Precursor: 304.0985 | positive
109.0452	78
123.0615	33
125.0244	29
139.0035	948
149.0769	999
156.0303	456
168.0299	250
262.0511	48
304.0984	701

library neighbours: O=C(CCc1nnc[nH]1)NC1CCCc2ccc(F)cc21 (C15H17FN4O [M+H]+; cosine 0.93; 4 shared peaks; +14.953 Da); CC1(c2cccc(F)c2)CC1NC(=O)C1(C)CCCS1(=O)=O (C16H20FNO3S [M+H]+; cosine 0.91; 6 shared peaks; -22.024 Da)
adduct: [M+H]+
candidate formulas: C16H14FNO4 (+1.8 ppm), C11H18ClN5OS (-2.8 ppm), C10H15FN5O3P (+5.2 ppm), C11H23ClFNOS2 (+6.1 ppm), C10H23Cl2N3OS (-8.8 ppm); 52 CHNOPSFCl formulas within 10 ppm
formula: C16H14FNO4
diagnostic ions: 109.0452 = fluorobenzyl
smiles: O=C(O)c1coc(C(=O)NCC2(c3ccccc3F)CC2)c1
instrument: Bruker timsTOF Pro 2
collision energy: 20 eV
ccs: 168.8
